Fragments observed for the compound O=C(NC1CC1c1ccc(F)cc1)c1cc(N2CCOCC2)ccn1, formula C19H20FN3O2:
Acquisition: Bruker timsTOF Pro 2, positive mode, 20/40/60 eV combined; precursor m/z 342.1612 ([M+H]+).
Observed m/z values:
<pre>
92.0496 = 75
115.0545 = 64 <C9H7+>
135.0605 = 95 <C9H8F+>
162.0779 = 117 <C9H10N2O+>
163.0869 = 1000 <C9H11N2O+>
190.0729 = 73 <C10H10N2O2+>
324.1507 = 79 <C19H19FN3O+>
342.1620 = 969 <C19H21FN3O2+>
</pre>
